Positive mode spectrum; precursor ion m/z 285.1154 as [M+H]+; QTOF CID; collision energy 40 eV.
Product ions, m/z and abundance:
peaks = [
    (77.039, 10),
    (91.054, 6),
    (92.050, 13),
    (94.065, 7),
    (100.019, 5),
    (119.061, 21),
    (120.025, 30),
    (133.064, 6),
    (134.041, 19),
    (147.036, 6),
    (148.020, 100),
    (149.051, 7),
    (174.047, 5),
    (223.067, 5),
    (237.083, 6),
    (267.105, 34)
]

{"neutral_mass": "284.1073", "precursor_ion": "C15H14FN4O+", "fragments": "267.105 C15H12FN4+; 148.020 C8H3FNO+; 120.025 C7H3FN+", "neutral_losses": "H2O (water) to 267.105", "diagnostic_ions": "77.039 = phenyl", "formula": "C15H13FN4O", "rdbe": "11", "groups": "amide, nitrile, benzene ring, pyrazole, aryl fluoride", "smiles": "Cc1c(C2CC2)n[nH]c1NC(=O)c1ccc(F)c(C#N)c1"}
